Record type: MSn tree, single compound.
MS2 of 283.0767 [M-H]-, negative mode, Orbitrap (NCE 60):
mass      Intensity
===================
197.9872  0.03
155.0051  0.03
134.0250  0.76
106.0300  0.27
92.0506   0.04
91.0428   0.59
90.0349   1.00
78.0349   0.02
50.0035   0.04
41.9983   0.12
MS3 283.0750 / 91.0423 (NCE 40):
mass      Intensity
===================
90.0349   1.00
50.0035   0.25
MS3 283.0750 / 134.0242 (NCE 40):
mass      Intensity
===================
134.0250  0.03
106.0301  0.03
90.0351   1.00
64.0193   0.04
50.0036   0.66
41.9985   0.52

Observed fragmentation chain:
C12H15N2O4S-, minus C6H10NO4S gives C6H5N-
C12H15N2O4S-, minus C5H11NO2S gives C7H4NO2-
1. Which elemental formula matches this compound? C12H16N2O4S
2. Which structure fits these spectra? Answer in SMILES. C1CCCCN1S(=O)(=O)Nc1ccccc1C(=O)O
